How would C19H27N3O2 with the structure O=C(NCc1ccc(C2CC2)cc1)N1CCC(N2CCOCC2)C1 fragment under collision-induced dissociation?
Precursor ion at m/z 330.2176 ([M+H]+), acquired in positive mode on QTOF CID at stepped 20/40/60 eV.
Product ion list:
91.0548 : 0.21 C7H7+
115.0546 : 0.07 C9H7+
116.0626 : 0.12 C9H8+
129.0703 : 0.04 C10H9+
129.1031 : 0.04 C6H13N2O+
131.0863 : 1.00 C10H11+
155.0825 : 0.04 C7H11N2O2+
157.1344 : 0.03 C8H17N2O+
183.1136 : 0.03 C9H15N2O2+
198.1246 : 0.02 C9H16N3O2+
287.2123 : 0.03
330.2181 : 0.25 C19H28N3O2+
Collision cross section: 176.8
